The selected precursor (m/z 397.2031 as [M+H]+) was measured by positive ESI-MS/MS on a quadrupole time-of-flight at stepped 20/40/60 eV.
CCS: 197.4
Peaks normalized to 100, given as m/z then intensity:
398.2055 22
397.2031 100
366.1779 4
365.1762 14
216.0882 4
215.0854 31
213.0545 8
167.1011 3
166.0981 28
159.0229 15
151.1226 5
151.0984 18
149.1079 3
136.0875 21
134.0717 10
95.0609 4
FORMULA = C17H28N6O3S
GROUPS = methoxy, sulfonamide, pyrazole
SMILES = c1(S(=O)(=O)NC2CCCn3nc(COC)nc32)c(C)nn(CC(C)C)c1C
